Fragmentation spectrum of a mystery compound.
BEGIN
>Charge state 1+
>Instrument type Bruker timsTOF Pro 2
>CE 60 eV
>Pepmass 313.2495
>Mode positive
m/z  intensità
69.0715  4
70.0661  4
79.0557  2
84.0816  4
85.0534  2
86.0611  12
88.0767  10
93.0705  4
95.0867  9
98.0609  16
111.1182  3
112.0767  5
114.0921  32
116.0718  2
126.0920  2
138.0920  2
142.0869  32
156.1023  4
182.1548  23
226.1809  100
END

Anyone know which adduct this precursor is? [M+H]+. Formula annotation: C17H32N2O3. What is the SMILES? CC1(C)CCCCC1C(=O)N(CCO)CCN1CCOCC1. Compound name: N-(2-hydroxyethyl)-2,2-dimethyl-N-[2-(morpholin-4-yl)ethyl]cyclohexane-1-carboxamide.
